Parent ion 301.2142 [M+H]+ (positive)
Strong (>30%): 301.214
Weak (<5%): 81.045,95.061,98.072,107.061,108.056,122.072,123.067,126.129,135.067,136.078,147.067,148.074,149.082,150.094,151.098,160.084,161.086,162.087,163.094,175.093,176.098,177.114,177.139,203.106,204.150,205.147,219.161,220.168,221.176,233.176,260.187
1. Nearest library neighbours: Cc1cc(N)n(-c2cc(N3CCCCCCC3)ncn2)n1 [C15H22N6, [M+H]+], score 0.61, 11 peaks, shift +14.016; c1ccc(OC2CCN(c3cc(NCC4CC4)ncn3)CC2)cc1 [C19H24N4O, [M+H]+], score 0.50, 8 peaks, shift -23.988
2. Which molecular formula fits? C16H24N6
3. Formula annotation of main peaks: 203.106 C9H11N6+
4. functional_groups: piperidine, pyrazole, pyrimidine
5. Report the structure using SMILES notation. Cc1cc(N)n(-c2cc(N3CCC(C(C)C)CC3)ncn2)n1
6. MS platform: Bruker timsTOF Pro 2
7. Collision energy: 20/40/60 eV combined
8. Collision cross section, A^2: 178.3
